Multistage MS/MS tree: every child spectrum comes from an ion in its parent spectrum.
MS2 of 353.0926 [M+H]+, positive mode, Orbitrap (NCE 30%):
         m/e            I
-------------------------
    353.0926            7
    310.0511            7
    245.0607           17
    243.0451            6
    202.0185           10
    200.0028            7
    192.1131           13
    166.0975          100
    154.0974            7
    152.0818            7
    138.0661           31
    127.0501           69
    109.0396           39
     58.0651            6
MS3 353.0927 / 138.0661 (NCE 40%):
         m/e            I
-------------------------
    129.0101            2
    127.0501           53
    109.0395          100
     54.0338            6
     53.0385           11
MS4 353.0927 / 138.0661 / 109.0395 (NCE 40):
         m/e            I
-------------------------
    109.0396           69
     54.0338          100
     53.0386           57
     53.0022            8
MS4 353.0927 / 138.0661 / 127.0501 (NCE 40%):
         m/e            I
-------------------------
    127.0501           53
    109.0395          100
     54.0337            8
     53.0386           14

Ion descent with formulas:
C16H19Cl2N4O+, minus C10H11Cl2N gives C6H8N3O+, minus CH3N gives C5H5N2O+
- Which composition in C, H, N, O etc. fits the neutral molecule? C16H18Cl2N4O
- Candidate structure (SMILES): c1c(C(=O)N2CCCN(c3ccc(Cl)c(Cl)c3)CC2)n[nH]c1C
